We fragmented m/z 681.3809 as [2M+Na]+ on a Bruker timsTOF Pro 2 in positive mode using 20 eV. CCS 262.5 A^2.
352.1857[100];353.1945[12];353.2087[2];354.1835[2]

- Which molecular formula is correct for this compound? C16H23N7O
- Assign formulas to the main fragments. 352.1857 C16H23N7NaO+
